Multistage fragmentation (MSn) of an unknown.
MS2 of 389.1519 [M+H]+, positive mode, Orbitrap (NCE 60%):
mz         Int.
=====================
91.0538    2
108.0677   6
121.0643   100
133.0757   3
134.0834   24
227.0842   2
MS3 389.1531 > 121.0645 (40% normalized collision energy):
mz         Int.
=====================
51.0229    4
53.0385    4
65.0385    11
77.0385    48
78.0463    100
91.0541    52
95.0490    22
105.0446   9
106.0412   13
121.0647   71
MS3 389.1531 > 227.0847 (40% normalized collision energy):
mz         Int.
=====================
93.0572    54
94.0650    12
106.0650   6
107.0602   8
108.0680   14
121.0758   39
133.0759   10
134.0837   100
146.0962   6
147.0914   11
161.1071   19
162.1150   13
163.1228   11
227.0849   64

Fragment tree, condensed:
C20H25N2O4S+ -(C12H16N2O3S)-> C8H9O+
C20H25N2O4S+ -(C10H10O2)-> C10H15N2O2S+
FORMULA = C20H24N2O4S
SMILES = COc1ccc(CCC(=O)Nc2ccc(N3CCCCS3(=O)=O)cc2)cc1
